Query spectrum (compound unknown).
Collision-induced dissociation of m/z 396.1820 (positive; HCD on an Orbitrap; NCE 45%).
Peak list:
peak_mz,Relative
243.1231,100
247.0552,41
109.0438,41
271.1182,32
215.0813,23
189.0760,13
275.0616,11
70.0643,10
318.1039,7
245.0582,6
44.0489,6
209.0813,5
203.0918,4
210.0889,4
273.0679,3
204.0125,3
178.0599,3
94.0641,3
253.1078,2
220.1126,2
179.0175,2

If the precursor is [M+H]+, then M = 396.1820 - 1.0073 = 395.1747 Da.
How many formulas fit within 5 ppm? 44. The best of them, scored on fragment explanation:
C16H23ClFN9 -0.4 ppm, 80%
C16H25N7O3S +1.9 ppm, 78%
C21H22FN5O2 -2.6 ppm, 94%
C12H24F2N9O2P -2.9 ppm, 95%
C13H24ClF2N9O -3.3 ppm, 91%
Rather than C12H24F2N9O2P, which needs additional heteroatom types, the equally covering C21H22FN5O2 is selected (-2.6 ppm, RDBE 13).
Annotated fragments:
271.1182 C14H15N4O2+, loss of C7H8FN
243.1231 C13H15N4O+, loss of C8H8FNO
210.0889 C12H10N4+, loss of C9H13FNO2
209.0813 C12H9N4+, loss of C9H14FNO2
203.0918 C10H11N4O+, loss of C11H12FNO
189.0760 C9H9N4O+, loss of C12H14FNO
109.0438 C7H6F+, loss of C14H17N5O2; fluorobenzyl
70.0643 C4H8N+, loss of C17H15FN4O2
44.0489 C2H6N+, loss of C19H17FN4O2
Parts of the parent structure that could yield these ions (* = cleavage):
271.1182 *C(=O)C1CCCN(c2ccc(-c3nc(C)no3)cn2)C1
243.1231 *C1CCCN(c2ccc(-c3nc(C)no3)cn2)C1
109.0438 *Cc1ccc(F)cc1
Note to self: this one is Cc1noc(-c2ccc(N3CCCC(C(=O)NCc4ccc(F)cc4)C3)nc2)n1, C21H22FN5O2.
Spatial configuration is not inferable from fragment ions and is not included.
